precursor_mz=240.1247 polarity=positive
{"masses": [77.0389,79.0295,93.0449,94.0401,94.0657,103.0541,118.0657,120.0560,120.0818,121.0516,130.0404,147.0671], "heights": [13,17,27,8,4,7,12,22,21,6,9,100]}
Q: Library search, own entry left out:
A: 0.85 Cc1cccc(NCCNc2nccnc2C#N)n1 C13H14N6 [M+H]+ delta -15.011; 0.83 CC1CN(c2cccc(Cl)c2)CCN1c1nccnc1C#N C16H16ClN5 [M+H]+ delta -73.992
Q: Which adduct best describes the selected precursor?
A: [M+H]+
Q: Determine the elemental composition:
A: C13H13N5
Q: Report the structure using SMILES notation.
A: N#Cc1nccnc1NCCNc1ccccc1
Q: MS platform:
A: Bruker timsTOF Pro 2
Q: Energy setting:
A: 40 eV
Q: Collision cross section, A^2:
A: 157.6
